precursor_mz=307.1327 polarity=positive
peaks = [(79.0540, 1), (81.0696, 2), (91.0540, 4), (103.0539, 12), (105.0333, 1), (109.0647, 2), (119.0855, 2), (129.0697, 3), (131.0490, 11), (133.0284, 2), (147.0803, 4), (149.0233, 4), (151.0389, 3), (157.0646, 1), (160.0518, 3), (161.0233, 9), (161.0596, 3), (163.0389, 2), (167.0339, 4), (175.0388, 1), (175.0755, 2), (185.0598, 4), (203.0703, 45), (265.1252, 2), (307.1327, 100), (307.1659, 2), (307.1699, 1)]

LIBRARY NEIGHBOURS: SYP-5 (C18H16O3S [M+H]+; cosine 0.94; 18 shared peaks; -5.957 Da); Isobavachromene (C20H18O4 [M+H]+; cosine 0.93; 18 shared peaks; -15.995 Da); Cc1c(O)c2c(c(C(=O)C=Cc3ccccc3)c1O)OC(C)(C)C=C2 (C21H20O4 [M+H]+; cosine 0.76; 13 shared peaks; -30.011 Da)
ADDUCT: [M+H]+
NEUTRAL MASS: 306.1256
FORMULA: C20H18O3
FRAGMENTS: 203.0703 C12H11O3+; 185.0598 C12H9O2+; 161.0596 C10H9O2+; 161.0233 C9H5O3+; 147.0803 C10H11O+; 131.0490 C9H7O+; 103.0539 C8H7+; 91.0540 C7H7+
NP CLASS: Shikimates and Phenylpropanoids / Flavonoids
GROUPS: ketone, phenol, benzene ring
SMILES: CC1(C)C=Cc2c(ccc(C(=O)C=Cc3ccccc3)c2O)O1
NAME: lonchocarpin
INSTRUMENT: Orbitrap ID-X
COLLISION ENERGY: NCE 20/45/60 merged
